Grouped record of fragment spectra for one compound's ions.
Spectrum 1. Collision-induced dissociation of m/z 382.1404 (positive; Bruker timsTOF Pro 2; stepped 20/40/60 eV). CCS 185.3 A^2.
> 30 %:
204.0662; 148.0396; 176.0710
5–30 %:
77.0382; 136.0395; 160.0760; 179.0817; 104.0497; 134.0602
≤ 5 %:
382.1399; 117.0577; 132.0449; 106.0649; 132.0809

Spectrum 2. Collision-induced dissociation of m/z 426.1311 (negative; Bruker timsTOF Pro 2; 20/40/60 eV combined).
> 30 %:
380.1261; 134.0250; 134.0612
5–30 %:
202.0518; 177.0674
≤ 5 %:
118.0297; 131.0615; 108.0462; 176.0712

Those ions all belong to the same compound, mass 381.1331 from 382.1404 as [M+H]+, 381.1329 from 426.1311 as [M+HCOO]-.
FORMULA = C20H19N3O5
FRAGMENTS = from the [M+H]+ precursor, 204.0662 C11H10NO3+, 176.0710 C10H10NO2+, 148.0396 C8H6NO2+, 136.0395 C7H6NO2+, 77.0382 C6H5+
SMILES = NC(=O)C1CN(C(=O)CCCn2c(=O)oc3ccccc32)c2ccccc2O1
NAME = 4-[4-(2-oxo-2,3-dihydro-1,3-benzoxazol-3-yl)butanoyl]-3,4-dihydro-2H-1,4-benzoxazine-2-carboxamide
